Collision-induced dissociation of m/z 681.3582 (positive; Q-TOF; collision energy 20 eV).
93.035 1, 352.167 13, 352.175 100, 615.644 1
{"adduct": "[2M+Na]+", "formula": "C17H23N5O2", "smiles": "CC(=O)NCc1cc(OC2CCN(CCn3cccn3)C2)ccn1"}
